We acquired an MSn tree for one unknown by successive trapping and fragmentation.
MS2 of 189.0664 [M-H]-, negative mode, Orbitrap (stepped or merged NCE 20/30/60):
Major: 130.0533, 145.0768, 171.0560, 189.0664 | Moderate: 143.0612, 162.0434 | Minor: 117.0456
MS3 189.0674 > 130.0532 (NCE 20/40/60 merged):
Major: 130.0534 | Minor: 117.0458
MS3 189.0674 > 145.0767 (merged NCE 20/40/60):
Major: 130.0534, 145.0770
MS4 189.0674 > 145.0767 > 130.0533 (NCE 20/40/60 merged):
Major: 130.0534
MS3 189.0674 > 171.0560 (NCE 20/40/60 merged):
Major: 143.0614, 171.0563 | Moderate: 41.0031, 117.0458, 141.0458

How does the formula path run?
C10H9N2O2- -(C2H3O2)-> C8H6N2-
C10H9N2O2- -(CO2)-> C9H9N2- -(CH3)-> C8H6N2-
C10H9N2O2- -(H2O)-> C10H7N2O-
Molecular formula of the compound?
C10H10N2O2
Common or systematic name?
Procodazole
Give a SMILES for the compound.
n1c(CCC(=O)O)[nH]c2ccccc12
